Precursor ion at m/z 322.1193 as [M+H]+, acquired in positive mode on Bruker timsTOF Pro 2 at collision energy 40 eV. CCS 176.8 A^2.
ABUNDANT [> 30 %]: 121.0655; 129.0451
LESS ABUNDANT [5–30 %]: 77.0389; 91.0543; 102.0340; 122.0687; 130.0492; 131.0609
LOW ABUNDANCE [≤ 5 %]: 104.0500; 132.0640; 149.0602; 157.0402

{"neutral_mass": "321.1113", "precursor_ion": "C18H16N3O3+", "fragments": "131.0609 C8H7N2+, 129.0451 C8H5N2+, 121.0655 C8H9O+, 91.0543 C7H7+, 77.0389 C6H5+", "diagnostic_ions": "91.0543 = benzyl/tropylium; 77.0389 = phenyl", "formula": "C18H15N3O3", "rdbe": "13", "groups": "ester; amide; methoxy; benzene ring", "smiles": "COC(=O)C(NC(=O)c1cnc2ccccc2n1)c1ccccc1"}
